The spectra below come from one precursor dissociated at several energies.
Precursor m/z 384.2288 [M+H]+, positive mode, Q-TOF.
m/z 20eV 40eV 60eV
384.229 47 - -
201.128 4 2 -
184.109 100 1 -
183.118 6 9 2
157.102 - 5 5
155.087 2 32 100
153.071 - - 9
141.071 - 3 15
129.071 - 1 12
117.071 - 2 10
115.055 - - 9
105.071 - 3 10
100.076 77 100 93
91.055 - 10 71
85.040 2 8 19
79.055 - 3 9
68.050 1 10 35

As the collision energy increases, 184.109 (C8H14N3O2+) gives way to 155.087 (C12H11+) as the dominant ion.
Key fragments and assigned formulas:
184.109 C8H14N3O2+, 155.087 C12H11+, 129.071 C10H9+, 105.071 C8H9+, 100.076 C5H10NO+, 91.055 C7H7+, 85.040 C3H5N2O+, 68.050 C4H6N+
Formula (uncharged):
C22H29N3O3
Compound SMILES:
COC1CC(c2nnc(C)o2)N(C(=O)CC2CCC(c3ccccc3)CC2)C1
